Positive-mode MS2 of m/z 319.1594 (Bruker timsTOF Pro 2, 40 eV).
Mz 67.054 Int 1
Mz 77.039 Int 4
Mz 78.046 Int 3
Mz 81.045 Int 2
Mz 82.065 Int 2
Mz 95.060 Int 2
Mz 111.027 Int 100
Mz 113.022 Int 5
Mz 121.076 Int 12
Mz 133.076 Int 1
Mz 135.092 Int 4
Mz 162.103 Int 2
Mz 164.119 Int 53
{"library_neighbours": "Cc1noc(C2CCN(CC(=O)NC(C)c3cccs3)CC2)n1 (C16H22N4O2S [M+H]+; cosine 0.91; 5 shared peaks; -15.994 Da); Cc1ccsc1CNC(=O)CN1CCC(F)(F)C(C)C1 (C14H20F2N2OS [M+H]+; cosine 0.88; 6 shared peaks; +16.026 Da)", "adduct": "[M+H]+", "neutral_mass": "318.1514", "formula": "C16H22N4OS", "fragments": "164.119 C9H14N3+, 135.092 C8H11N2+, 121.076 C7H9N2+, 111.027 C6H7S+, 77.039 C6H5+", "smiles": "Cc1ccc(CNC(=O)CN2CCCC(c3ccn[nH]3)C2)s1", "name": "N-[(5-methylthiophen-2-yl)methyl]-2-[3-(1H-pyrazol-5-yl)piperidin-1-yl]acetamide"}
